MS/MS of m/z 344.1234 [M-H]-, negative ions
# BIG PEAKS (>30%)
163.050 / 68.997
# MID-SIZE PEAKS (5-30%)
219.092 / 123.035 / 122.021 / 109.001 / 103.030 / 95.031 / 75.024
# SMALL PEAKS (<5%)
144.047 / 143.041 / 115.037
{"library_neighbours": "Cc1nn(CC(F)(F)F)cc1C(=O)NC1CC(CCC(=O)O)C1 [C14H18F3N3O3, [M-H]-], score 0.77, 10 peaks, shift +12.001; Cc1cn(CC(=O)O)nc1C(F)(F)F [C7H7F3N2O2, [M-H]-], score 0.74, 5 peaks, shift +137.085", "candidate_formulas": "C15H18F3N3O3 (+1.9 ppm), C13H20F5N3S (+2.5 ppm), C20H24ClNS (-3.3 ppm), C11H25FN3O4PS (+5.6 ppm), C16H25FNO2PS (-6.1 ppm); 67 CHNOPSFCl formulas within 10 ppm", "formula": "C15H18F3N3O3", "fragments": "163.050 C6H6F3N2-, 143.041 C6H5F2N2-, 123.035 C6H4FN2-, 103.030 C6H3N2-, 75.024 C6H3-, 68.997 CF3-", "groups": "carboxylic acid; amide; piperidine; pyrazole; trifluoromethyl", "smiles": "Cc1nn(CC(F)(F)F)cc1C(=O)N1CCC2(CC1)CC2C(=O)O", "name": "6-[3-methyl-1-(2,2,2-trifluoroethyl)-1H-pyrazole-4-carbonyl]-6-azaspiro[2.5]octane-1-carboxylic acid", "instrument": "Bruker timsTOF Pro 2", "collision_energy": "60 eV", "ccs": "175.1"}
